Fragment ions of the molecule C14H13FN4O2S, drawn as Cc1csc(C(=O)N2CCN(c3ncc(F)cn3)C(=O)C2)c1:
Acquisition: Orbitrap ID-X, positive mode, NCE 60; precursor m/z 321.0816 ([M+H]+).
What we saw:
- above 30% of base peak: 125.0052
- 5-30%: 140.0616	168.0477
